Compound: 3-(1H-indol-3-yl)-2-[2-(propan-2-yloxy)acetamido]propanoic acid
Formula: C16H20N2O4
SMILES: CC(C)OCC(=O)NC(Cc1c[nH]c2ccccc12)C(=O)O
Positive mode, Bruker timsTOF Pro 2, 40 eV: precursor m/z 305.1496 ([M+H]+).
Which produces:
159.0923 = 100; 130.0656 = 78; 132.0816 = 43; 170.0608 = 39; 144.0812 = 31; 146.0609 = 23; 142.0655 = 21; 188.0709 = 17; 118.0655 = 14; 158.0861 = 14; 171.0920 = 10; 217.0979 = 9; 154.0653 = 7; 115.0544 = 7; 160.0769 = 5; 181.0768 = 5
